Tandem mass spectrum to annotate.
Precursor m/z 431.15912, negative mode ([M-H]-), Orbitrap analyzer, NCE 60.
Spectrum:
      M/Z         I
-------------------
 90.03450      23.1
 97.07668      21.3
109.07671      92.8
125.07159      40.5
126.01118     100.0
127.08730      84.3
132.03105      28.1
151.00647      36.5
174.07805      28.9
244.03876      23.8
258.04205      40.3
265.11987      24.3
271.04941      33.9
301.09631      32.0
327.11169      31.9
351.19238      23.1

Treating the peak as [M-H]- leaves a neutral of 431.15912 + 1.0073 = 432.1664 Da.
Got 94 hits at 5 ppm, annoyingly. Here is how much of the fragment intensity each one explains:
C14H26ClN10O2P -0.6 ppm, 79%
C14H26F2N4O9 -0.9 ppm, 84%
C16H29ClF3N4O2P -1.1 ppm, 77%
C19H33N2O3PS2 -1.4 ppm, 78%
C20H25ClN6O3 -2.9 ppm, 94%
C14H26F2N4O9 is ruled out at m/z 351.19238, a fragment that C20H25ClN6O3 explains as C19H23N6O-.
C20H25ClN6O3 is favoured by the fragmentation data (-2.9 ppm; RDBE 11).
Explaining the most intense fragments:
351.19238 C19H23N6O-, loss of CHClO2
327.11169 C16H16ClN6-, loss of C4H8O3
301.09631 C14H14ClN6-, loss of C6H10O3
265.11987 C14H13N6-, loss of C6H11ClO3
244.03876 C11H7ClN5-, loss of C9H17NO3
174.07805 C8H8N5-, loss of C12H16ClNO3
126.01118 C6H5ClN-, loss of C14H19N5O3
90.03450 C6H4N-, loss of C14H20ClN5O3
Predicted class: Organoheterocyclic compounds > Imidazopyrimidines > Purines and purine derivatives
The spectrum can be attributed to Purvalanol B, C20H25ClN6O3, CC(C)C(CO)Nc1nc(Nc2ccc(C(=O)O)c(Cl)c2)c2ncn(C(C)C)c2n1.
